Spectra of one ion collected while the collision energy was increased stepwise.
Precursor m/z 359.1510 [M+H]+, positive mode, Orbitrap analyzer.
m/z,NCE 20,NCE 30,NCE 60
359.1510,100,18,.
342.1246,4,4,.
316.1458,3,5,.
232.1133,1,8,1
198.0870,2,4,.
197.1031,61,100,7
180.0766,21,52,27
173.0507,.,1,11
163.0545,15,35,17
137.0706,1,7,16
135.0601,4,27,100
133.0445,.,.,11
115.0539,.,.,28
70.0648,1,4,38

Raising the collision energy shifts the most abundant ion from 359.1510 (C18H20FN4O3+) to 135.0601 (C9H8F+).
Fragments	197.1031 C8H13N4O2+, 180.0766 C8H10N3O2+, 135.0601 C9H8F+, 133.0445 C9H6F+, 115.0539 C9H7+, 70.0648 C4H8N+
Formula	C18H19FN4O3
Smiles	O=C(CC=Cc1ccccc1F)NC1CCN(c2cc(=O)[nH]c(=O)[nH]2)C1
Name	N-[(3S)-1-(2,6-dioxo-1,2,3,6-tetrahydropyrimidin-4-yl)pyrrolidin-3-yl]-4-(2-fluorophenyl)but-3-enamide
